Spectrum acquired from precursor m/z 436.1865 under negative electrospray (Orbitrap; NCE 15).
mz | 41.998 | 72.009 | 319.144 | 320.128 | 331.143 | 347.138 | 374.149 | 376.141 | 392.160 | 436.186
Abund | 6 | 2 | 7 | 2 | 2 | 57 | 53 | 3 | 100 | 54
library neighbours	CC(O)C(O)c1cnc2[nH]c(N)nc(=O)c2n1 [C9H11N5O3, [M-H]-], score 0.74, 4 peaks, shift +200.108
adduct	[M-H]-
neutral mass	437.1951
candidate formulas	C20H31F3NO4P (-1.2 ppm), C24H27N3O5 (-3.0 ppm), C21H37Cl2NO2S (+3.6 ppm); 77 CHNOPSFCl formulas within 5 ppm
formula	C24H27N3O5
rdbe	13
smiles	CC(O)C(NC(=O)c1ccc(C#Cc2ccc(CN3CCOCC3)cc2)cc1)C(=O)NO
